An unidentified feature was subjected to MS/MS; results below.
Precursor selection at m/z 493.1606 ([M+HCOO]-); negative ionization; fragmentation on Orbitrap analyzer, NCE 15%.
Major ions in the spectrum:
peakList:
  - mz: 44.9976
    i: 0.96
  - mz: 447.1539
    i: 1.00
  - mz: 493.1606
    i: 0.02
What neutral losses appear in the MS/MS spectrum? CH2O2 (formic acid from the adduct) to 447.1539. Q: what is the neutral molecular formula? C23H23F3N2O4. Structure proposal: CC1(C(=O)NCc2ccc3c(c2)OCO3)CCN(C(=O)c2ccccc2C(F)(F)F)CC1. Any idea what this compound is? N-[(2H-1,3-BENZODIOXOL-5-YL)METHYL]-4-METHYL-1-[2-(TRIFLUOROMETHYL)BENZOYL]PIPERIDINE-4-CARBOXAMIDE.
